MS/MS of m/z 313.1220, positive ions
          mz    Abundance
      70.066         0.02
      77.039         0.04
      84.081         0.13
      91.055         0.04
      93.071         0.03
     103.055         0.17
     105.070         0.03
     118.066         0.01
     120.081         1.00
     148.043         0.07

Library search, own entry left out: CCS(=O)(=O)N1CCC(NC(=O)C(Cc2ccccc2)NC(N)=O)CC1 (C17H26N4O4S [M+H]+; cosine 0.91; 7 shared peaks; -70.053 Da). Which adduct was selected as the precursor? [M+H]+. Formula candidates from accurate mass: C14H26ClFS2 (-0.4 ppm), C14H20N2O4S (+1.1 ppm), C17H19F3S (-3.9 ppm); 51 CHNOPSFCl formulas within 10 ppm. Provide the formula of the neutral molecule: C14H20N2O4S. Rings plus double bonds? 6. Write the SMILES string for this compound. CC1CCCN1S(=O)(=O)NC(Cc1ccccc1)C(=O)O. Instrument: Bruker timsTOF Pro 2. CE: 40 eV. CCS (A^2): 164.3.
